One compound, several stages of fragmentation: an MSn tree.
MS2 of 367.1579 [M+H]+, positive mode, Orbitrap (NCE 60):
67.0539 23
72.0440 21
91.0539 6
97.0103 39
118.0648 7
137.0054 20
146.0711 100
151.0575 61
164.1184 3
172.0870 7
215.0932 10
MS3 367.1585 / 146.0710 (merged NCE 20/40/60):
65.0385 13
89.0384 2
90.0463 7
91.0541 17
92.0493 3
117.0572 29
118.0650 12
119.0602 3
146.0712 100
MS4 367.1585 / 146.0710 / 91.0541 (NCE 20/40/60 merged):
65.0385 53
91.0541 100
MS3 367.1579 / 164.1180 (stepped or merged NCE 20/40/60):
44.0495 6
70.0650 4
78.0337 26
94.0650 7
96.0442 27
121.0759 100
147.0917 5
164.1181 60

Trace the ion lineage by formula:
C20H23N4OS+, minus C12H15NOS gives C8H8N3+, minus CHN3 gives C7H7+
From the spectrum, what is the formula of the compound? C20H22N4OS
Structure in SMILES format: O=C(NCCn1cc(-c2cccnc2)cn1)C1(c2cccs2)CCCC1
